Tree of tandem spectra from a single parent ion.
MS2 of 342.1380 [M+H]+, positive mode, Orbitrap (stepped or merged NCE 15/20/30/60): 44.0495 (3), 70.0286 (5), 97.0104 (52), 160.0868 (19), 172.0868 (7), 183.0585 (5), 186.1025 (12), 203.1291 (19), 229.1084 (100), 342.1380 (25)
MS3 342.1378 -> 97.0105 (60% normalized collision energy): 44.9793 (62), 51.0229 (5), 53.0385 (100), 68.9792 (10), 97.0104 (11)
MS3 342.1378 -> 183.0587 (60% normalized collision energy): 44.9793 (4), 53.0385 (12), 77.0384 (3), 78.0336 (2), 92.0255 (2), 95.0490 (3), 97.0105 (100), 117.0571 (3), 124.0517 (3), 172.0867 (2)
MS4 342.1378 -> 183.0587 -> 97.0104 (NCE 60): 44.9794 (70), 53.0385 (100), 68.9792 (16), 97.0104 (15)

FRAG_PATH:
C17H20N5OS+ -(C12H15N5O)-> C5H5S+
C17H20N5OS+ -(C9H9N3)-> C8H11N2OS+ -(C3H6N2O)-> C5H5S+
Q: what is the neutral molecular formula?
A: C17H19N5OS
Q: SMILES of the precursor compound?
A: n1c(-c2cccnc2)cc(C)n1CCNC(=O)NCc1cccs1
